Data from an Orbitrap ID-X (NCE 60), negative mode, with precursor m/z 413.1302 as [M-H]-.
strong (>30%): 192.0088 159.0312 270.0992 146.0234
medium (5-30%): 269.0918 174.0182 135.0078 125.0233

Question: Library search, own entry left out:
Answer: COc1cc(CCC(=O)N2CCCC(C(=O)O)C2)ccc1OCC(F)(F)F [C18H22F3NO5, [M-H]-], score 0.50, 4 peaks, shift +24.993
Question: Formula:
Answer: C17H20F6N2O3
Question: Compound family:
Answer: Benzenoids > Benzene and substituted derivatives > Benzoic acids and derivatives
Question: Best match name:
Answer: flecainide
Question: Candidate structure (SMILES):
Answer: O=C(NCC1CCCCN1)c1cc(OCC(F)(F)F)ccc1OCC(F)(F)F
